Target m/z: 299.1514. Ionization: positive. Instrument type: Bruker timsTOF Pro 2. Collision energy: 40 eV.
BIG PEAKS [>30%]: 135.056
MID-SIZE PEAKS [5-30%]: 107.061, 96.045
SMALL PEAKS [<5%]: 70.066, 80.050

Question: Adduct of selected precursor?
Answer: [M+H]+
Question: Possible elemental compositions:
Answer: C10H24Cl2N6 (+0.6 ppm), C13H27FO2S2 (+1.6 ppm), C16H18N4O2 (+3.8 ppm), C13H28ClO3P (-7.8 ppm), C13H24F2O3S (+9.1 ppm); 29 CHNOPSFCl formulas within 10 ppm
Question: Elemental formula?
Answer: C16H18N4O2
Question: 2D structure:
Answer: Cc1ccncc1NC(=O)N1CCC(Oc2cccnc2)C1
